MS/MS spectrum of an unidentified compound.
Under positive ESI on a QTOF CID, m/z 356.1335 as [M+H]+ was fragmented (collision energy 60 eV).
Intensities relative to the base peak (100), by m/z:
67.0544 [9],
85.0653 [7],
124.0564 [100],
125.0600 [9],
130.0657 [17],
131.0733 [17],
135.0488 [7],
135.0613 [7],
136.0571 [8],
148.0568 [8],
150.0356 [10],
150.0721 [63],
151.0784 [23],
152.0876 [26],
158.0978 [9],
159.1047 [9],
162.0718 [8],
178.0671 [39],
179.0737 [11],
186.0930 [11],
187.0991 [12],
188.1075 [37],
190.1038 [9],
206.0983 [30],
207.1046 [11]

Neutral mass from [M+H]+: 356.1335 - 1.0073 = 355.1262 Da.
Within 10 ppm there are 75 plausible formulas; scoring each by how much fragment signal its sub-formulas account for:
C15H16F3N5O2 +1.7 ppm, 100%
C17H22FNO4S +2.4 ppm, 100%
C18H15F2N5O +4.9 ppm, 100%
Coverage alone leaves C17H22FNO4S and C15H16F3N5O2 tied. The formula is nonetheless C17H22FNO4S (+2.4 ppm, RDBE 7).
Main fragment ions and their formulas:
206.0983 C12H13FNO+, loss of C5H10O3S
188.1075 C12H14NO+, loss of C5H9FO3S
178.0671 C10H9FNO+, loss of C7H14O3S
152.0876 C9H11FN+, loss of C8H12O4S
150.0721 C9H9FN+, loss of C8H14O4S
131.0733 C9H9N+, loss of C8H14FO4S
124.0564 C7H7FN+, loss of C10H16O4S
Substructures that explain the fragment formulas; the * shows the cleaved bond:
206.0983 *C(C)C(=O)N1CCCc2cccc(F)c21
188.1075 *c1cccc2c1N(C(=O)C(*)C)CCC2
178.0671 *C(=O)N1CCCc2cccc(F)c21
152.0876 *N1CCCc2cccc(F)c21
It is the C17H22FNO4S compound drawn as O=S(=O)(C1CCOCC1)C(C)C(=O)N1CCCc2cccc(F)c21.
